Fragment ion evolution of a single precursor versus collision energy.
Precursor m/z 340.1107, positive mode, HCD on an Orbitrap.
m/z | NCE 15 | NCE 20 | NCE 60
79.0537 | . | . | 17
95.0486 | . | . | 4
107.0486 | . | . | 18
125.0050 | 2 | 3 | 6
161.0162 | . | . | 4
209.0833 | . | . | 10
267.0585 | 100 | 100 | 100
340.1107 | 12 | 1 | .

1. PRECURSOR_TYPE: [M+H]+
2. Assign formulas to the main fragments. 267.0585 C15H11N2OS+, 209.0833 C14H11NO+, 79.0537 C6H7+
3. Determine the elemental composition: C18H17N3O2S
4. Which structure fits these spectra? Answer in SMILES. CCC(=O)NC(=S)Nc1ccc(-c2nc3cc(C)ccc3o2)cc1
